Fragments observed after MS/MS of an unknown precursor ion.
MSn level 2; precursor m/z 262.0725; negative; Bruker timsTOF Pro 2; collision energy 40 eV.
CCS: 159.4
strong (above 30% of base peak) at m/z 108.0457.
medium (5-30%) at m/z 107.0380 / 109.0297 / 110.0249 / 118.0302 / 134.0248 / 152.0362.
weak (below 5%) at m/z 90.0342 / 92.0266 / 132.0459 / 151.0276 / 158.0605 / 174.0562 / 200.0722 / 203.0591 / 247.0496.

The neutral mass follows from [M-H]- as 262.0725 + 1.0073 = 263.0798 Da.
Neutral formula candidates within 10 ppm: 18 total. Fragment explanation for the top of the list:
C13H13NO5 +1.5 ppm, 97%
C11H15F2NO2S +2.4 ppm, 91%
C7H14N5O4P +5.5 ppm, 97%
C11H10FN5O2 -7.9 ppm, 91%
C12H14N3O2P -9.8 ppm, 90%
Equal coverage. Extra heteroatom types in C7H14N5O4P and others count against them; C13H13NO5 stands (+1.5 ppm, RDBE 8).
Proposed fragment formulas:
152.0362 C7H6NO3-, loss of C6H6O2
134.0248 C7H4NO2-, loss of C6H8O3
118.0302 C7H4NO-, loss of C6H8O4
110.0249 C5H4NO2-, loss of C8H8O3
109.0297 C6H5O2-, loss of C7H7NO3
108.0457 C6H6NO-, loss of C7H6O4
107.0380 C6H5NO-, loss of C7H7O4
Spectrum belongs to 4-(3,3-dimethyl-2,5-dioxopyrrolidin-1-yl)-2-hydroxybenzoic acid (C13H13NO5); structure given as CC1(C)CC(=O)N(c2ccc(C(=O)O)c(O)c2)C1=O.
